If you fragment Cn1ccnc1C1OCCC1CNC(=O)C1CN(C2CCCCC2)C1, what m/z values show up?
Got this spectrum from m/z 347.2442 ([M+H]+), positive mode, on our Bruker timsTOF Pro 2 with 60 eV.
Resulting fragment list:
{"x": [95.061, 122.084, 123.092, 134.084, 135.092, 147.092, 153.103, 165.103], "rel": [31, 32, 54, 48, 83, 36, 100, 41], "annotation": ["C5H7N2+", "C7H10N2+", "C7H11N2+", "C8H10N2+", "C8H11N2+", "C9H11N2+", "C8H13N2O+", "C9H13N2O+"]}
